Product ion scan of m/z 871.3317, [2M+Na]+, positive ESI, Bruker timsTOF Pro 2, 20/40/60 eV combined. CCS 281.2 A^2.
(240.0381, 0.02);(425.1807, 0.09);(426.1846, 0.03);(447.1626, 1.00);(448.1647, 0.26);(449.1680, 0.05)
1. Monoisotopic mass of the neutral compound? 424.1722
2. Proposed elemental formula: C20H23F3N4O3
3. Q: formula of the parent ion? C40H46F6N8NaO6+
4. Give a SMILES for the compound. CCOC(=O)CCC1CCCN(C(=O)c2cnn(-c3ccccn3)c2C(F)(F)F)C1
